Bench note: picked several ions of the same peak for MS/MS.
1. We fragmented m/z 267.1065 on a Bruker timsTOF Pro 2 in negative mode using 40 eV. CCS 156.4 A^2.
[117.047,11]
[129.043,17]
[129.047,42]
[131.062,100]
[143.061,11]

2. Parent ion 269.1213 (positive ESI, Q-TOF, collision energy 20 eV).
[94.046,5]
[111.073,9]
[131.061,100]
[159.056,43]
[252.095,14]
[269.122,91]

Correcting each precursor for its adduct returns 268.1138 from 267.1065 as [M-H]-, 268.1140 from 269.1213 as [M+H]+.
{"formula": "C12H14F2N4O", "fragments": "from the [M-H]- precursor, 143.061 C9H7N2-; 131.062 C8H7N2-; 129.047 C5H6FN2O-; 117.047 C4H6FN2O-", "smiles": "NCC(F)(F)CNC(=O)Cc1c[nH]c2ncccc12", "name": "N-(3-amino-2,2-difluoropropyl)-2-{1H-pyrrolo[2,3-b]pyridin-3-yl}acetamide"}
